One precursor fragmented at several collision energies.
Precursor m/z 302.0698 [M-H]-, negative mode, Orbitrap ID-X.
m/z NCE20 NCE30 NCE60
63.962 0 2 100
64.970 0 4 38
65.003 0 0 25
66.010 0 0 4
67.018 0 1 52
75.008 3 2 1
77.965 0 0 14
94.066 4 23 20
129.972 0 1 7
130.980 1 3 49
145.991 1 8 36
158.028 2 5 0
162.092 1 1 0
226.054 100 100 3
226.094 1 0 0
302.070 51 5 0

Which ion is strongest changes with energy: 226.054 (C10H12NO3S-) at the low end, 63.962 (O2S-) at the high end.
Which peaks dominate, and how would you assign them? 226.054 C10H12NO3S-, 145.991 C4H4NO3S-, 130.980 C4H3O3S-, 94.066 C6H8N-, 77.965 NO2S-, 67.018 C4H3O-, 65.003 C4HO-, 64.970 HO2S-. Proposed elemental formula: C12H17NO6S. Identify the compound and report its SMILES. COCC1(C(=O)O)CCN(S(=O)(=O)c2ccoc2)CC1.
